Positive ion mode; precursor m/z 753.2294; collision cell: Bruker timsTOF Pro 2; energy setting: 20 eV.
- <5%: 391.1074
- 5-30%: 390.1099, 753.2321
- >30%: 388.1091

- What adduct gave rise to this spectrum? [2M+Na]+
- Write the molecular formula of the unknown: C20H19N3O2S
- Major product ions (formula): 388.1091 C20H19N3NaO2S+
